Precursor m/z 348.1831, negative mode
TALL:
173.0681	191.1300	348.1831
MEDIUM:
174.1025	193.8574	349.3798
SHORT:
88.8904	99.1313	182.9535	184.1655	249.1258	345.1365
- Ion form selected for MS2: [M-H]-
- Give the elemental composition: C20H23N5O
- Formula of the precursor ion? C20H22N5O-
- Exercise: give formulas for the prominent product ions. 191.1300 C10H15N4-; 174.1025 C10H12N3-
- Identify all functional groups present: amide; benzene ring; indole; piperidine
- Structure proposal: Cc1ccc2cc(C(=O)N3CCC(c4n[nH]c(C5CC5)n4)CC3)[nH]c2c1
- MS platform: Bruker timsTOF Pro 2
- Energy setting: 20/40/60 eV combined
- Collision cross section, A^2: 214.6
